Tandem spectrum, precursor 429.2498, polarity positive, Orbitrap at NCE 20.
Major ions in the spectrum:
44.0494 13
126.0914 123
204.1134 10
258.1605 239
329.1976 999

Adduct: [M+H]+. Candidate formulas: C23H32N4O4 (+0.4 ppm), C19H37FO9 (+0.8 ppm), C20H41FO4S2 (-1.2 ppm), C17H33N8O3P (+2.8 ppm), C21H37N2O5P (-3.5 ppm); 44 CHNOPSFCl formulas within 5 ppm. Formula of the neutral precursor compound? C23H32N4O4. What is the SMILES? CC(C)(C)OC(=O)NC(C)C(=O)N1CCCC(Cc2nc(-c3ccccc3C)no2)C1.
